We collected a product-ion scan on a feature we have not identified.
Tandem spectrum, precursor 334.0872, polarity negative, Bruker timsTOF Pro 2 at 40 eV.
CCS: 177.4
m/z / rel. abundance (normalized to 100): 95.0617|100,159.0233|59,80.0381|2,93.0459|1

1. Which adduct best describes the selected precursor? [M-H]-
2. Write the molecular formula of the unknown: C15H17N3O4S
3. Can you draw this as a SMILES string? Cc1nn(C)cc1S(=O)(=O)N1Cc2ccccc2CC1C(=O)O
